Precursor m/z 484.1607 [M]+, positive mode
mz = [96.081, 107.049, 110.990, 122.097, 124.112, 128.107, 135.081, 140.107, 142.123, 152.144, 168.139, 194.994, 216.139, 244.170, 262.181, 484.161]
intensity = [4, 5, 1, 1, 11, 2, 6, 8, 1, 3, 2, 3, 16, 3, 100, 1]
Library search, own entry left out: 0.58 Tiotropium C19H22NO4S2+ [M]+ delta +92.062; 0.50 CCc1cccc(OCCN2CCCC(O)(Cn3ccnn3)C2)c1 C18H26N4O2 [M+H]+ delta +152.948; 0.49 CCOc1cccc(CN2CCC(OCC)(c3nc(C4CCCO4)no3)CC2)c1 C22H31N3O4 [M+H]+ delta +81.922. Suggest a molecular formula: C26H30NO4S2+. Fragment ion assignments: 262.181 C16H24NO2+, 216.139 C14H18NO+, 124.112 C8H14N+. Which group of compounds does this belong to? Organoheterocyclic compounds / Quinuclidines. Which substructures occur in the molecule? ester; alcohol; quaternary ammonium; benzene ring; piperidine; thiophene. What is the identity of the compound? Aclidinium. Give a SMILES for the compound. O=C(OC1C[N+]2(CCCOc3ccccc3)CCC1CC2)C(O)(c1cccs1)c1cccs1. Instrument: Orbitrap ID-X. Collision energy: NCE 45.
